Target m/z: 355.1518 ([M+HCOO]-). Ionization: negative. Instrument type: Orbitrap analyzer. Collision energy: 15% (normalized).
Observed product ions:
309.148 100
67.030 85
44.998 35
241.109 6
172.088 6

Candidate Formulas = C16H26N2S2 (-0.5 ppm), C16H18N6O (-2.0 ppm), C18H27ClS (+4.5 ppm); 16 CHNOPSFCl formulas within 5 ppm
Formula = C16H18N6O
Fragments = 309.148 C16H17N6O-, 241.109 C13H13N4O-, 67.030 C3H3N2-
